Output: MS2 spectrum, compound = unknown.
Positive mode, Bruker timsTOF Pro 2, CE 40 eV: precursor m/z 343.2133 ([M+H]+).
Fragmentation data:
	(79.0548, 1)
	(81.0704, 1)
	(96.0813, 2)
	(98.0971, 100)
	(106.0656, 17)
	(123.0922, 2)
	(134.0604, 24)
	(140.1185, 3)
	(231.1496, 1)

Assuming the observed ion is [M+H]+, M is 343.2133 - 1.0073 = 342.2060 Da.
Within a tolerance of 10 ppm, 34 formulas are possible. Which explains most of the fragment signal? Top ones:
C12H26N10S -0.7 ppm, 100%
C19H26N4O2 +1.3 ppm, 100%
C15H22N10 +9.2 ppm, 100%
C19H26N4O2 and C15H22N10 tie on the fragments. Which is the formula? C19H26N4O2 (+1.3 ppm, RDBE 9).
Main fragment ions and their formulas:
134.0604 C8H8NO+, loss of C11H19N3O
106.0656 C7H8N+, loss of C12H19N3O2
98.0971 C6H12N+, loss of C13H15N3O2
Q: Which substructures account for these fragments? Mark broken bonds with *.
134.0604 *C(=O)Cc1ccc(C)nc1
106.0656 *Cc1ccc(C)nc1
98.0971 *C1CCCCCN1*
Hence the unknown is Cc1ccc(CC(=O)N2CCCCCC2c2noc(C(C)C)n2)cn1, corresponding to C19H26N4O2.
